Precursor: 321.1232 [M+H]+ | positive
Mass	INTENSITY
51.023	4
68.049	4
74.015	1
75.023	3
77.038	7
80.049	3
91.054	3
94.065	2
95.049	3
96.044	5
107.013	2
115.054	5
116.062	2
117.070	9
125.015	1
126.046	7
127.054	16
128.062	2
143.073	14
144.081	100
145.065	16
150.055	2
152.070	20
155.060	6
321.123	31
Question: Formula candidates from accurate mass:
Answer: C19H16N2O3 (-0.5 ppm), C10H18FN6O3P (-0.9 ppm), C14H16F4N2O2 (+3.5 ppm), C14H25ClN2S2 (+3.6 ppm), C16H17FN2O4 (-4.1 ppm); 29 CHNOPSFCl formulas within 5 ppm
Question: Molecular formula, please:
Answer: C19H16N2O3
Question: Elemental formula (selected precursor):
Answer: C19H17N2O3+
Question: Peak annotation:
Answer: 152.070 C8H10NO2+, 144.081 C10H10N+, 143.073 C10H9N+, 127.054 C10H7+, 126.046 C10H6+
Question: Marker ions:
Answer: 77.038 = phenyl
Question: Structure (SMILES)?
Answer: O=C(Nc1ccc2c(c1)OCCO2)Nc1cccc2ccccc12
Question: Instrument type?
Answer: Orbitrap ID-X, MSn scans merged into one pseudo-MS2
Question: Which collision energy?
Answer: stepped or merged NCE 20/30/40/60
